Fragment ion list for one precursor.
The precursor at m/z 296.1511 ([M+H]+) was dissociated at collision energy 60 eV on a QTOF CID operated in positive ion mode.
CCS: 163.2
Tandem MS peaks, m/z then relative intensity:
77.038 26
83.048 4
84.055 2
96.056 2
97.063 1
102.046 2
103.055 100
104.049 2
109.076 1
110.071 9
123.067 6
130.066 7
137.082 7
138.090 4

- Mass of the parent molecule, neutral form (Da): 295.1433
- Parent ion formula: C16H18N5O+
- m/z 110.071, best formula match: C5H8N3+
- Loss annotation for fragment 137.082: C10H9NO
- Neutral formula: C16H17N5O
- Can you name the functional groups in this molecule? tertiary amine, benzene ring
- Assigned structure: c1(CN2CCn3c(C)nnc3C2)coc(-c2ccccc2)n1
